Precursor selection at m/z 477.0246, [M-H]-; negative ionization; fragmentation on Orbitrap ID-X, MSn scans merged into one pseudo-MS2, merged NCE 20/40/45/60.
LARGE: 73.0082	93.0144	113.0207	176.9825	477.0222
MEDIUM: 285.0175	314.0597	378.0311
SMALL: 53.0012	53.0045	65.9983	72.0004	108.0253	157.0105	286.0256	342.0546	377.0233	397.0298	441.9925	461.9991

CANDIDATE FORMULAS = C20H13ClF2N4O4S (+1.0 ppm), C20H7F5N4O5 (-3.7 ppm), C21H8F2N6O4S (+4.8 ppm); 262 CHNOPSFCl formulas within 5 ppm
FORMULA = C20H13ClF2N4O4S
SMILES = COc1ncc(-c2ccc3ncc(Cl)c(=O)n3c2)cc1NS(=O)(=O)c1ccc(F)cc1F
NAME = PI3K/mTOR Inhibitor-2
